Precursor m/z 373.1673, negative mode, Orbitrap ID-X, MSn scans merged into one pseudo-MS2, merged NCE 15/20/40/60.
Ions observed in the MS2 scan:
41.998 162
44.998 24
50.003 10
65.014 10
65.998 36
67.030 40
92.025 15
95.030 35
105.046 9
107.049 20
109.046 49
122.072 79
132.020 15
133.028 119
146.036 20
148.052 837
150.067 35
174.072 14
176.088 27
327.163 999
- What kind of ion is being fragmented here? [M+HCOO]-
- Uncharged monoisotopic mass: 328.1699
- PRECURSOR_FORMULA: C19H22FN4O3-
- What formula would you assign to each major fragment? 327.163 C18H20FN4O-; 148.052 C7H6N3O-; 133.028 C6H3N3O-; 122.072 C6H8N3-; 41.998 CNO-
- What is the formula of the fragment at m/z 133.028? C6H3N3O-
- Parent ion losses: CH2O2 (formic acid from the adduct) to 327.163
- Signature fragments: 41.998 = cyanate
- What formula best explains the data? C18H21FN4O
- What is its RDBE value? 10
- Substructures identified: urea, benzene ring, pyrrolidine, pyrimidine, aryl fluoride
- Assigned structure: CCc1ncc(NC(=O)N2CCC(Cc3ccc(F)cc3)C2)cn1
